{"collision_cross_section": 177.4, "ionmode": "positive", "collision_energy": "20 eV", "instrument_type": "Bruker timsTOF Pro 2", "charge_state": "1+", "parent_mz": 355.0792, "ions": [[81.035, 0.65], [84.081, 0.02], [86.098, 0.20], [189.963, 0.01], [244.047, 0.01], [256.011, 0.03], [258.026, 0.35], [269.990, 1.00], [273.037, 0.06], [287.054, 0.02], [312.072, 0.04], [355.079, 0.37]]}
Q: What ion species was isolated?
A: [M+H]+
Q: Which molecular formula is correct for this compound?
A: C15H18N2O4S2
Q: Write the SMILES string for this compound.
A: O=C(NCc1ccoc1)c1sccc1S(=O)(=O)N1CCCCC1
